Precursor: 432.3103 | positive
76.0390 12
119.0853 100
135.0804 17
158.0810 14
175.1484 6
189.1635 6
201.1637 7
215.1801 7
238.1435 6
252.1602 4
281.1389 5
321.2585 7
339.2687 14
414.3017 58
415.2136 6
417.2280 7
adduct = [M+H-H2O]+
formula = C26H43NO5
fragments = 414.3017 C26H40NO3+; 339.2687 C24H35O+; 321.2585 C24H33+; 215.1801 C16H23+; 158.0810 C7H12NO3+; 135.0804 C9H11O+; 119.0853 C9H11+; 76.0390 C2H6NO2+
class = Lipids and lipid-like molecules > Steroids and steroid derivatives > Bile acids, alcohols and derivatives
smiles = CC(CCC(=O)NCC(=O)O)C1CCC2C3C(O)CC4CC(O)CCC4(C)C3CCC12C
reported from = Homo sapiens
instrument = Orbitrap ID-X
collision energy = 15% (normalized)
